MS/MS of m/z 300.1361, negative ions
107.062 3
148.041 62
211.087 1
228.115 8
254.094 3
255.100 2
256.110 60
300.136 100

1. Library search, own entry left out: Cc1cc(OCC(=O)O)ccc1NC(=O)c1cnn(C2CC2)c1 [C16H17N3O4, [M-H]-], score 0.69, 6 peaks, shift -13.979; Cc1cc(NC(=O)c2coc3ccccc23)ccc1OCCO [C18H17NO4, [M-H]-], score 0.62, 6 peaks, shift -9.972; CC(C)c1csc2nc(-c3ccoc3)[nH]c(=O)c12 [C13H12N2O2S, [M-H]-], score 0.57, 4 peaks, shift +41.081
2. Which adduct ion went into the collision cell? [M-H]-
3. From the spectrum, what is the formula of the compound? C16H19N3O3
4. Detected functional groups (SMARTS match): amide; alcohol; benzene ring; pyrimidine
5. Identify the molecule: N-[3-(2-hydroxyethoxy)-5-methylphenyl]-2,6-dimethylpyrimidine-4-carboxamide
6. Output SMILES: Cc1cc(NC(=O)c2cc(C)nc(C)n2)cc(OCCO)c1
7. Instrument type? Bruker timsTOF Pro 2
8. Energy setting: 20/40/60 eV combined
9. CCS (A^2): 183.3
